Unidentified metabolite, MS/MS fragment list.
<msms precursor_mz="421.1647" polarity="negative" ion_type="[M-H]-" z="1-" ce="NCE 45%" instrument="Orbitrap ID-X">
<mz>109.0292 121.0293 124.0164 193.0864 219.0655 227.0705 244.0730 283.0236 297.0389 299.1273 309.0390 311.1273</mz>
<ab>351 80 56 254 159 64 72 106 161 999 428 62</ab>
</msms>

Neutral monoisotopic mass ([M-H]-): 421.1647 + 1.0073 = 422.1720 Da
87 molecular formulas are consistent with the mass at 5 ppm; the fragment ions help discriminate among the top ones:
C19H27N4O5P +0.2 ppm, 100%
C20H27ClN4O4 -0.3 ppm, 100%
C18H23FN6O5 +1.4 ppm, 100%
C25H26O6 -2.3 ppm, 100%
Coverage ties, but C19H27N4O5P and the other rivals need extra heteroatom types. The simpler C25H26O6 is right (-2.3 ppm; RDBE 13).
Explained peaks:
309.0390 C17H9O6-, loss of C8H16
299.1273 C18H19O4-, loss of C7H6O2
297.0389 C16H9O6-, loss of C9H16
283.0236 C15H7O6-, loss of C10H18
109.0292 C6H5O2-, loss of C19H20O4
Substructures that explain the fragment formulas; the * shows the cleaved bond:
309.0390 *Cc1c(-c2ccc(O)cc2O)oc2c(C*)c(O)cc(O)c2c1=O
283.0236 *c1c(-c2ccc(O)cc2O)oc2c(*)c(O)cc(O)c2c1=O
109.0292 *c1ccc(O)cc1O
The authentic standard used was Mulberrin, C25H26O6, SMILES CC(C)=CCc1c(-c2ccc(O)cc2O)oc2c(CC=C(C)C)c(O)cc(O)c2c1=O.
